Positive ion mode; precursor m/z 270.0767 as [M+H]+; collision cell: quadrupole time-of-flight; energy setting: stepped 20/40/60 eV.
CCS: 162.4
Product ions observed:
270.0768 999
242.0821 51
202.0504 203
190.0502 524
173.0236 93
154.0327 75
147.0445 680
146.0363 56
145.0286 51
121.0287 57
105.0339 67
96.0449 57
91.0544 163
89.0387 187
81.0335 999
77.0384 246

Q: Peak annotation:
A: 202.0504 C11H8NO3+; 190.0502 C10H8NO3+; 147.0445 C9H7O2+; 81.0335 C5H5O+; 77.0384 C6H5+
Q: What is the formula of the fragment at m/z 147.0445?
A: C9H7O2+
Q: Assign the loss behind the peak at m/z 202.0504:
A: C4H4O
Q: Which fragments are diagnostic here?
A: 77.0384 = phenyl
Q: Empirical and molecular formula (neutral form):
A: C15H11NO4
Q: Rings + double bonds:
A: 11
Q: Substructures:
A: amide, benzene ring, furan
Q: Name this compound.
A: N-[(furan-2-yl)methyl]-4-oxo-4H-chromene-2-carboxamide
Q: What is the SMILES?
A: O=C(NCc1ccco1)c1cc(=O)c2ccccc2o1
